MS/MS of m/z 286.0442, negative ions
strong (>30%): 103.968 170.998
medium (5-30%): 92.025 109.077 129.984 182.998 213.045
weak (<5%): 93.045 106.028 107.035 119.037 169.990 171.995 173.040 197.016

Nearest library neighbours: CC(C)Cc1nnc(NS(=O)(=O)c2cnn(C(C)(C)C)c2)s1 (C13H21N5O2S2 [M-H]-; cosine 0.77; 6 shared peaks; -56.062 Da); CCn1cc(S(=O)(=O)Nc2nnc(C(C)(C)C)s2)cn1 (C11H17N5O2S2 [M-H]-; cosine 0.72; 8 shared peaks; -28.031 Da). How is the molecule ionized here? [M-H]-. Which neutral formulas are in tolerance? C9H13N5O2S2 (+1.4 ppm), C14H7F2N3O2 (+2.9 ppm), C9H8ClF2N7 (+5.9 ppm), C17H6FN3O (+6.9 ppm), C9H5F4N7 (-9.7 ppm); 44 CHNOPSFCl formulas within 10 ppm. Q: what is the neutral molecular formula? C9H13N5O2S2. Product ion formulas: 109.077 C6H9N2-; 93.045 C5H5N2-. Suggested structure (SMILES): Cc1nnc(NS(=O)(=O)c2cnn(C(C)C)c2)s1. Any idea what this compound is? N-(5-methyl-1,3,4-thiadiazol-2-yl)-1-(propan-2-yl)-1H-pyrazole-4-sulfonamide. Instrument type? Bruker timsTOF Pro 2. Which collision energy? 60 eV. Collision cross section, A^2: 164.8.
